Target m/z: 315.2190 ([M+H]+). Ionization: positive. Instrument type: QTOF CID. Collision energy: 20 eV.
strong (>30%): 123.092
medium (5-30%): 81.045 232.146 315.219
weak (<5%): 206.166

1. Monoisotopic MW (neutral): 314.2107
2. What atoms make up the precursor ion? C18H27N4O+
3. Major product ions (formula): 206.166 C12H20N3+, 123.092 C7H11N2+, 81.045 C4H5N2+
4. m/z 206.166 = C12H20N3+
5. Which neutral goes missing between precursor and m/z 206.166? C6H7NO
6. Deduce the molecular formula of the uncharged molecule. C18H26N4O
7. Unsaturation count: 8
8. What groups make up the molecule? tertiary amine, pyridine, piperidine, pyrazole
9. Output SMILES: C(C)(C)n1cc(CN2CCC(Oc3cccc(C)n3)CC2)cn1
